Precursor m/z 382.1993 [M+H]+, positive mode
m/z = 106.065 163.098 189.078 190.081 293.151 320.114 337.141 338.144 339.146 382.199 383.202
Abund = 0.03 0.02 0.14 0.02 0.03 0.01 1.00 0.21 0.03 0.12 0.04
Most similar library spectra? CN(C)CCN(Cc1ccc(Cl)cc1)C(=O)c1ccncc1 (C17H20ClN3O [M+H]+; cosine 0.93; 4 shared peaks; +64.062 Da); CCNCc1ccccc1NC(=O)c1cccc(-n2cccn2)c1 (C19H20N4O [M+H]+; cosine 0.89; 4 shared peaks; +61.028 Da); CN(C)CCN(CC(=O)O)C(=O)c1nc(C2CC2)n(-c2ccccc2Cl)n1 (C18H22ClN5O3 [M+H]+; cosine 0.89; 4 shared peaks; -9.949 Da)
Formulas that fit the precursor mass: C19H23N7O2 (+1.8 ppm), C11H27N9O4S (+3.5 ppm), C21H29F2NOS (-4.6 ppm), C14H23F4N7O (+5.3 ppm); 57 CHNOPSFCl formulas within 10 ppm
Anyone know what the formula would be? C19H23N7O2
Assign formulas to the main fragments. 337.141 C17H17N6O2+, 189.078 C9H9N4O+
Mass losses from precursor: C2H7N (dimethylamine or ethylamine) to 337.141
Can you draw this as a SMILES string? C(=O)(Nc1cccc(CNC(=O)c2cn(C)nc2-c2cnn(C)c2)c1)N(C)C
Instrument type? Bruker timsTOF Pro 2
Which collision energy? 20 eV
Collision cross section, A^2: 188.2
